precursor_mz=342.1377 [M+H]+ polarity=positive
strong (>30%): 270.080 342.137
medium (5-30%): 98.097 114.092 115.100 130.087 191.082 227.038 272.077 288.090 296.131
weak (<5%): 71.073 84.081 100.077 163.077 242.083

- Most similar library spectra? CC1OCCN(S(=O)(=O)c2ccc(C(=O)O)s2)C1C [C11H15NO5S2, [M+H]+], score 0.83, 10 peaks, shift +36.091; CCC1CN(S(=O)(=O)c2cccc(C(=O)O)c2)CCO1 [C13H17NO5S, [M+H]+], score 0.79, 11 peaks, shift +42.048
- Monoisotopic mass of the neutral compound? 341.1297
- So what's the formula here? C16H23NO5S
- What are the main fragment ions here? 270.080 C12H16NO4S+; 227.038 C10H11O4S+; 115.100 C6H13NO+; 114.092 C6H12NO+; 98.097 C6H12N+
- Which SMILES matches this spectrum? CC1OCCN(S(=O)(=O)c2ccc(C(C)(C)C(=O)O)cc2)C1C
- Instrument: Bruker timsTOF Pro 2
- Energy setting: 20 eV
- CCS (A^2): 177.4
